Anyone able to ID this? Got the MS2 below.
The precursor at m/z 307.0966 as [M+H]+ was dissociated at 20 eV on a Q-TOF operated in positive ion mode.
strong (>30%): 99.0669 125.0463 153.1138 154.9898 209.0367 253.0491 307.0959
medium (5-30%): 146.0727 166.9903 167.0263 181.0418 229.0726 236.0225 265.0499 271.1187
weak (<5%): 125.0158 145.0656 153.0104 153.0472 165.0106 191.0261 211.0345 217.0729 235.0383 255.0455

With [M+H]+ as the ion type, we get M = 307.0966 - 1.0073 = 306.0893.
Neutral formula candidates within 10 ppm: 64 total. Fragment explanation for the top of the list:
C9H12F2N6O4 +1.7 ppm, 93%
C14H15ClN4O2 +3.2 ppm, 97%
C13H15N4O3P +3.7 ppm, 93%
m/z 271.1187 cannot arise from C9H12F2N6O4, but from C14H15ClN4O2 it is readily C14H15N4O2+.
Record: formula C14H15ClN4O2; mass accuracy +3.2 ppm; RDBE 9; chosen by fragment support.
Sub-formulas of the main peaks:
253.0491 C10H10ClN4O2+, loss of C4H6
209.0367 C11H10ClO2+, loss of C3H6N4
154.9898 C7H4ClO2+, loss of C7H12N4
125.0463 C4H5N4O+, loss of C10H11ClO
99.0669 C3H7N4+, loss of C11H9ClO2
Fragment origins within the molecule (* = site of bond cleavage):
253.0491 *Oc1cccc(Cl)c1C(=O)Nc1nncn1C
209.0367 *C(=O)c1c(Cl)cccc1OCC1CC1
154.9898 *Oc1cccc(Cl)c1C(*)=O
125.0463 *C(=O)Nc1nncn1C
Conclusion: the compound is Cn1cnnc1NC(=O)c1c(Cl)cccc1OCC1CC1, formula C14H15ClN4O2.
